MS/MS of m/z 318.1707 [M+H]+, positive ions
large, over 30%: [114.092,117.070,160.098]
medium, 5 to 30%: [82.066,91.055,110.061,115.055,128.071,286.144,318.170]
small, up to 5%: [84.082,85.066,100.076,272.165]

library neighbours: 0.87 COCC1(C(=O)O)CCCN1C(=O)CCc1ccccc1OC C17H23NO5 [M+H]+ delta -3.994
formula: C18H23NO4
neutral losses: CH4O (methanol) to 286.144
diagnostic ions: 91.055 = benzyl/tropylium
smiles: COCC1(C(=O)O)CCCN1C(=O)CCC=Cc1ccccc1
instrument: Bruker timsTOF Pro 2
collision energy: 20/40/60 eV combined
ccs: 170.9
